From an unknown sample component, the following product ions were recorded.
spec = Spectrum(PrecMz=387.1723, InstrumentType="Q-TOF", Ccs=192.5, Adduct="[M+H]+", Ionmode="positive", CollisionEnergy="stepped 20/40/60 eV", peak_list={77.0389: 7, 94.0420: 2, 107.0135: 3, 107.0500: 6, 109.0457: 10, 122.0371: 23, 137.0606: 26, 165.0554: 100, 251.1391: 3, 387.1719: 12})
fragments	109.0457 C7H6F+, 77.0389 C6H5+
diagnostic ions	109.0457 = fluorobenzyl; 77.0389 = phenyl
formula	C21H23FN2O4
rdbe	11
smiles	N1(C(=O)c2cc(OC)cc(OC)c2)CCN(C(=O)Cc2cccc(F)c2)CC1
